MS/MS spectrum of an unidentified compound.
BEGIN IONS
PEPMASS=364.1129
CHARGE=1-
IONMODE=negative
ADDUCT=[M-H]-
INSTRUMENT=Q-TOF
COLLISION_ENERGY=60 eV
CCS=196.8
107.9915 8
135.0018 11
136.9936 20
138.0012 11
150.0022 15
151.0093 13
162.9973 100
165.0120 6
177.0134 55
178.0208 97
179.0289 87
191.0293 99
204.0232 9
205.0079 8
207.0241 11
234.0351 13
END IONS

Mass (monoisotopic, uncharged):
365.1198
Q: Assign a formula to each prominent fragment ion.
191.0293 C9H7N2OS-, 178.0208 C8H6N2OS-, 162.9973 C7H3N2OS-
The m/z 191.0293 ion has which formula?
C9H7N2OS-
Which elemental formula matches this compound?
C20H19N3O2S
Contained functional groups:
amide, benzene ring, thiophene, pyrimidine
Canonical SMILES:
Cc1nc2sc(C(=O)N3CC=C(c4ccccc4)CC3)c(C)c2c(=O)[nH]1
Identify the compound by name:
2,5-dimethyl-6-(4-phenyl-1,2,3,6-tetrahydropyridine-1-carbonyl)-3H,4H-thieno[2,3-d]pyrimidin-4-one
